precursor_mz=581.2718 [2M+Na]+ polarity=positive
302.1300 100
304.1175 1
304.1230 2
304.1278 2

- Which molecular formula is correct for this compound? C14H21N3OS
- Peak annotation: 302.1300 C14H21N3NaOS+
- Instrument: Bruker timsTOF Pro 2
- Collision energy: 20 eV
- CCS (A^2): 244.7
